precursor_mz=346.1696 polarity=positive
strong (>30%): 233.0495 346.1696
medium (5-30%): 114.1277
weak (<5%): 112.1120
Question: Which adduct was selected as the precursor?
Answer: [M+H]+
Question: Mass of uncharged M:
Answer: 345.1623
Question: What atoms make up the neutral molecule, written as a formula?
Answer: C17H23N5OS
Question: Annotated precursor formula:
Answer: C17H24N5OS+
Question: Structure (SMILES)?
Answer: CC1CCCC(C)N1C(=O)CSc1nnc(-c2ccccc2)n1N
Question: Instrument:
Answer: Orbitrap ID-X
Question: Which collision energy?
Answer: NCE 20
